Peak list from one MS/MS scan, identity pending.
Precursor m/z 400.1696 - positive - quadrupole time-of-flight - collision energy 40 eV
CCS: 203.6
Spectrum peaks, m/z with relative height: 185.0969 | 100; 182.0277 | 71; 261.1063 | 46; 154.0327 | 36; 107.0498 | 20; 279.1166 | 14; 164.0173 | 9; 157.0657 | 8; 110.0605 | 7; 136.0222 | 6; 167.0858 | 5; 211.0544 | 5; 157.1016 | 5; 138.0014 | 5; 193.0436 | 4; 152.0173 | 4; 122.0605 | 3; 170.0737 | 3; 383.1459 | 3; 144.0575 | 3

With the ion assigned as [M+H]+, the free molecule has mass 400.1696 - 1.0073 = 399.1623.
Against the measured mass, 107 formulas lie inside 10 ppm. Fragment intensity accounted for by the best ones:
C18H26FN3O4S -1.2 ppm, 100%
C12H27FN7O3PS +1.4 ppm, 96%
C21H25N3O3S +1.7 ppm, 100%
C19H30NO4PS -2.5 ppm, 97%
C20H30ClNO3S -2.9 ppm, 96%
Equal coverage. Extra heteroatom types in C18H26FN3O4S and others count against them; C21H25N3O3S stands (+1.7 ppm, RDBE 11).
Observed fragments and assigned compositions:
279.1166 C14H19N2O2S+, loss of C7H7NO
261.1063 C14H17N2OS+, loss of C7H9NO2
185.0969 C13H13O+, loss of C8H13N3O2S
182.0277 C8H8NO2S+, loss of C13H18N2O
164.0173 C8H6NOS+, loss of C13H20N2O2
154.0327 C7H8NOS+, loss of C14H18N2O2
107.0498 C7H7O+, loss of C14H19N3O2S
These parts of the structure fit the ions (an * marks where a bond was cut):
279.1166 *CC1(*)CCN(C(=O)c2cnc(C3CCCO3)s2)CC1
182.0277 *C(=O)c1cnc(C2CCCO2)s1
154.0327 *c1cnc(C2CCCO2)s1
The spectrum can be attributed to 1'-[2-(oxolan-2-yl)-1,3-thiazole-5-carbonyl]-3,4-dihydrospiro[1-benzopyran-2,4'-piperidin]-4-amine, C21H25N3O3S, NC1CC2(CCN(C(=O)c3cnc(C4CCCO4)s3)CC2)Oc2ccccc21.
